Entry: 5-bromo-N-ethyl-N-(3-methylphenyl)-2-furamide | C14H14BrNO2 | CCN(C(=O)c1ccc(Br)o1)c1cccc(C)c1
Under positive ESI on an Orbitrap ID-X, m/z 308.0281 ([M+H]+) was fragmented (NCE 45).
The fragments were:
faint [≤ 5 %]: 91.0539 / 109.0644 / 199.9706 / 261.9869 / 308.0292
moderate [5–30 %]: 106.0648 / 171.9392
intense [> 30 %]: 134.0598 / 172.9232
